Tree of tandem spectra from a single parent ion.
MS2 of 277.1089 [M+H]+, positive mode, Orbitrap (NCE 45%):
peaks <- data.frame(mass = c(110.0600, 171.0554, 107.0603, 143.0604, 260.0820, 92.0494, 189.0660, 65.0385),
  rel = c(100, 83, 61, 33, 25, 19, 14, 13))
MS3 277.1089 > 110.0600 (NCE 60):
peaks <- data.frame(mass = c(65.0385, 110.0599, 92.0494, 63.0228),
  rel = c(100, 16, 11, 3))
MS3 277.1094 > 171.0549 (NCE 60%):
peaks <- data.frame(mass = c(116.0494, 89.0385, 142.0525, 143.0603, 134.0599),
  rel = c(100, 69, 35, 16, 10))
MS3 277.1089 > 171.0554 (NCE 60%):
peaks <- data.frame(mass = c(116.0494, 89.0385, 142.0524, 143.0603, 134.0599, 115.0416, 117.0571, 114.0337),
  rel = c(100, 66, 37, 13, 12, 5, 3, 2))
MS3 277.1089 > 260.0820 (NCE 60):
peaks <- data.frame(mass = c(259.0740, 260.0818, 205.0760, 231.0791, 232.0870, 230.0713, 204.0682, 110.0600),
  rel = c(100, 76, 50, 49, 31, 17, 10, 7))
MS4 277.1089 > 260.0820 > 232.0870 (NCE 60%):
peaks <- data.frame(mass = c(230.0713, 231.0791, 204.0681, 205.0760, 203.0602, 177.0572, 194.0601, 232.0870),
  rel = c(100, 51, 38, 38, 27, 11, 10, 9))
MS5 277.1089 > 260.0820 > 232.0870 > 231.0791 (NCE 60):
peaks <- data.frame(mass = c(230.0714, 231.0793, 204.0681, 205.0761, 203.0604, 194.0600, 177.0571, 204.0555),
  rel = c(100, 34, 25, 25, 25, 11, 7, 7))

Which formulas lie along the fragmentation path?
C16H13N4O+ -(H3N)-> C16H10N3O+ -(CO)-> C15H10N3+ -(H)-> C15H9N3+
Question: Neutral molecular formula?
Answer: C16H12N4O
Question: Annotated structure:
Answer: O=c1c2[nH]c3ccccc3c2cnn1Cc1ccccn1
